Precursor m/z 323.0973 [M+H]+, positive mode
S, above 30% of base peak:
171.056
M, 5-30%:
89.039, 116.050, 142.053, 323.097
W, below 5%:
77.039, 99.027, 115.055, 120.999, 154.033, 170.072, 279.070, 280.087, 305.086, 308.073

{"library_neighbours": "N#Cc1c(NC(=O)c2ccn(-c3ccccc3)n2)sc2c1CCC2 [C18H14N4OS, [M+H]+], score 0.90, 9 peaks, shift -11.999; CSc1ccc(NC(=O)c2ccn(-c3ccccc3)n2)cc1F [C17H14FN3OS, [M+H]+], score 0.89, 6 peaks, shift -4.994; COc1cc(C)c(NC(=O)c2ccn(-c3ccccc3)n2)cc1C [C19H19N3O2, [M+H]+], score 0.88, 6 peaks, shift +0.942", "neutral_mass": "322.0888", "candidate_formulas": "C15H21Cl2FO2 (-0.7 ppm), C12H17F2N2O4P (+1.9 ppm), C17H14N4OS (+3.7 ppm); 72 CHNOPSFCl formulas within 10 ppm", "formula": "C17H14N4OS", "smiles": "CCc1cc(C#N)c(NC(=O)c2ccn(-c3ccccc3)n2)s1", "instrument": "Bruker timsTOF Pro 2", "collision_energy": "stepped 20/40/60 eV"}
